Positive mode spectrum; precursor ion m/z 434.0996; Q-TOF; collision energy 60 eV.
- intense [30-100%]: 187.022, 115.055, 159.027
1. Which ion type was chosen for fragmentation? [M+H]+
2. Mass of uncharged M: 433.0919
3. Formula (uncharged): C23H19N3O2S2
4. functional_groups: amide; benzene ring; thiophene; thiazole
5. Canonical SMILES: CC(=O)NCc1ccc(-c2csc(NC(=O)c3sccc3-c3ccccc3)n2)cc1
